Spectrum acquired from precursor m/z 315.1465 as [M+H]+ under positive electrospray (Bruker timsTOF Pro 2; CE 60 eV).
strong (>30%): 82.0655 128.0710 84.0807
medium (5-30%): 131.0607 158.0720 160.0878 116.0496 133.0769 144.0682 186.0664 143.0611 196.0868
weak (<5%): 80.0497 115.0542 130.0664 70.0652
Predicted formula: C16H18N4O3
SMILES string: COC(=O)N1CCCC1C(=O)Nc1ccc(-c2cc[nH]n2)cc1
